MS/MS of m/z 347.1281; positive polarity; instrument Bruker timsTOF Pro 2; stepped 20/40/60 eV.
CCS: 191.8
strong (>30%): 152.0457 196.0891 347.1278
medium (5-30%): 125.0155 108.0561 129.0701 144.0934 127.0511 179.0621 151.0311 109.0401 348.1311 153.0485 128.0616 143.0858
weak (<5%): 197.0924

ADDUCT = [M+H]+
PRECURSOR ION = C17H20ClN4O2+
FORMULA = C17H19ClN4O2
GROUPS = methoxy; urea; benzene ring; piperidine; pyrimidine; aryl chloride
SMILES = N1(C(=O)Nc2ccnc(OC)n2)CCC(c2ccc(Cl)cc2)CC1
